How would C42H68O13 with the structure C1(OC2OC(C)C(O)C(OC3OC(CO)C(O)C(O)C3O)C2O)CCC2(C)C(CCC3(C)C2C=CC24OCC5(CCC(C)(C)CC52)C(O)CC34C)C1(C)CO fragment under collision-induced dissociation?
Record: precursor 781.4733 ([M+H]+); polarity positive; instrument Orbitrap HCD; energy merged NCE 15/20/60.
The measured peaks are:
+++ (over 30%):
75.0439 [C3H7O2+]; 81.0698 [C6H9+]; 85.0283 [C4H5O2+]; 93.0699 [C7H9+]; 95.0854 [C7H11+]; 105.0698 [C8H9+]; 107.0855 [C8H11+]; 109.1012 [C8H13+]; 119.0856 [C9H11+]; 121.1011 [C9H13+]; 145.1014 [C11H13+]; 147.1170 [C11H15+]; 157.1014 [C12H13+]; 159.1168 [C12H15+]; 169.1013 [C13H13+]; 173.1329 [C13H17+]; 187.1487 [C14H19+]; 437.3436 [C30H45O2+]; 455.3541 [C30H47O3+]
